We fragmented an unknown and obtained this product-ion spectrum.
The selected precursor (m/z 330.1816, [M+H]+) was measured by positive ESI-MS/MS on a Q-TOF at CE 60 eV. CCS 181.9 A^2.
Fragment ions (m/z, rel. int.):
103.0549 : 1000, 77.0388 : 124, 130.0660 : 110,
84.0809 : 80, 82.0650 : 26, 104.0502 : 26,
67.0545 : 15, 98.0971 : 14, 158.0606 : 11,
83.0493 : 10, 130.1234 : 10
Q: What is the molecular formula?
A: C18H23N3O3
Q: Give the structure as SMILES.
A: CCOCC1CCN(C(=O)NCc2coc(-c3ccccc3)n2)C1
